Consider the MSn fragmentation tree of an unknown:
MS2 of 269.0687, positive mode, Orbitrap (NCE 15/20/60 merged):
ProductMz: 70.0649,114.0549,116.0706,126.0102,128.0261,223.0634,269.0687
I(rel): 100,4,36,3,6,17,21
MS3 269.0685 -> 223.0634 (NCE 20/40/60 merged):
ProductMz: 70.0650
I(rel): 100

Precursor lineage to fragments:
C12H14ClN2O3+ -(CH2O2)-> C11H12ClN2O+
adduct: [M+H]+
formula: C12H13ClN2O3
smiles: O=C(O)C1CCCN1C(=O)Nc1cccc(Cl)c1
